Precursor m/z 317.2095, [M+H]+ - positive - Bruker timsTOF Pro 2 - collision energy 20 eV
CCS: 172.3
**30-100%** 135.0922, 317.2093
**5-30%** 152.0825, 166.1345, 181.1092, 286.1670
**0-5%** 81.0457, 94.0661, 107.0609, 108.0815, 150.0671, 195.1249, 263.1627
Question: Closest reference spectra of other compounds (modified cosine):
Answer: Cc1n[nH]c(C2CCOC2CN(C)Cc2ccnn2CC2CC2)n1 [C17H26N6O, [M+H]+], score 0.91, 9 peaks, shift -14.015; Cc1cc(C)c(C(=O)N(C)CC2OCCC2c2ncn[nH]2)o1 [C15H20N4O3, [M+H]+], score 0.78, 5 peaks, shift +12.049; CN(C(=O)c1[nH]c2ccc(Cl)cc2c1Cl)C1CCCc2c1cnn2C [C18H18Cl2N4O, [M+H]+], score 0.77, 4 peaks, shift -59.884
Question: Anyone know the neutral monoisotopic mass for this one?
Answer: 316.2012
Question: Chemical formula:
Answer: C16H24N6O
Question: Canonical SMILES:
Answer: CN(Cc1ccnn1CC1CC1)CC1OCCC1c1ncn[nH]1
